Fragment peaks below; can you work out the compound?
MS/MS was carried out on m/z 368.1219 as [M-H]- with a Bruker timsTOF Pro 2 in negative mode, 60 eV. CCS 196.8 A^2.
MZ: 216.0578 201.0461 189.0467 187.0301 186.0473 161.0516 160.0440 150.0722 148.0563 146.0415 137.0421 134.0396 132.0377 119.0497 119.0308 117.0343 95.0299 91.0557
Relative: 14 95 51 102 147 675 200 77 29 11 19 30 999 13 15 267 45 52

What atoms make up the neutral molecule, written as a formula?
C20H17F2N3O2
Which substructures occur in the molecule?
amide, benzene ring, morpholine, pyrazole, aryl fluoride
Write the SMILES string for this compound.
O=C(c1c[nH]nc1-c1ccc(F)cc1)N1CCOC(c2ccc(F)cc2)C1
